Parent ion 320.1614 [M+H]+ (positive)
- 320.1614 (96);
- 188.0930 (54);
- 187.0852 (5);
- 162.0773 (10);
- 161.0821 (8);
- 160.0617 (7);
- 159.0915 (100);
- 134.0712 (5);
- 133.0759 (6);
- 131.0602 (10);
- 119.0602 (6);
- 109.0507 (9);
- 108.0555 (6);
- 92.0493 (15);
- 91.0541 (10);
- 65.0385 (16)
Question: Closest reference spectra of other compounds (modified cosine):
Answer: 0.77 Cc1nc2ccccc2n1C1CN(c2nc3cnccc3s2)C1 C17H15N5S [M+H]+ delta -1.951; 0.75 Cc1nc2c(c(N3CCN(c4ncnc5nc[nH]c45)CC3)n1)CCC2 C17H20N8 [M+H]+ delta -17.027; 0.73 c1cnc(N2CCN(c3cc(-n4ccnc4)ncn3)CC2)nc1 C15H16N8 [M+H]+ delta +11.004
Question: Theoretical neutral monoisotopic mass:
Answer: 319.1545
Question: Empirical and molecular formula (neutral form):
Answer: C17H17N7
Question: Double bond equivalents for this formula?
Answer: 13
Question: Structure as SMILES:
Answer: Cc1cc(N2CC(n3c(C)nc4ccccc43)C2)n2ncnc2n1
Question: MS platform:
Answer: Orbitrap ID-X, MSn scans merged into one pseudo-MS2
Question: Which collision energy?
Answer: NCE 20/40/45/60 merged
